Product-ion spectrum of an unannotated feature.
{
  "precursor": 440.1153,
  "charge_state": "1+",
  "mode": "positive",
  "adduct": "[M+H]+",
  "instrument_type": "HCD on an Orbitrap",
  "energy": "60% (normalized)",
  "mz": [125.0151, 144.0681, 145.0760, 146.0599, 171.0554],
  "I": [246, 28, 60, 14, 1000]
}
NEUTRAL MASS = 439.1088
FRAGMENTS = 171.0554 C10H7N2O+; 145.0760 C9H9N2+; 125.0151 C7H6Cl+
DIAGNOSTIC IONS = 125.0151 = chlorobenzyl
FORMULA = C26H18ClN3O2
GROUPS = amide; ketone; benzene ring; pyridine; indole; aryl chloride
SMILES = O=C(Nc1ccc2ncccc2c1)C(=O)c1cn(Cc2ccc(Cl)cc2)c2ccccc12
NAME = Entasobulin
